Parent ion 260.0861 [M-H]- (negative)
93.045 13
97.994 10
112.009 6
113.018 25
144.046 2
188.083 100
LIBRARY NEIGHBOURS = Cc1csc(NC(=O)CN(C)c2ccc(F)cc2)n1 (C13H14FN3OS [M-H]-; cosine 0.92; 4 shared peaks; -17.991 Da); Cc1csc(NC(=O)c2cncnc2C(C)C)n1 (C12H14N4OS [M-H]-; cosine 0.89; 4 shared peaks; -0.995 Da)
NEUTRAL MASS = 261.0936
FORMULA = C13H15N3OS
SMILES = Cc1csc(NC(=O)CC(C)c2ccncc2)n1
INSTRUMENT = Bruker timsTOF Pro 2
COLLISION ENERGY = 40 eV
CCS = 165.4
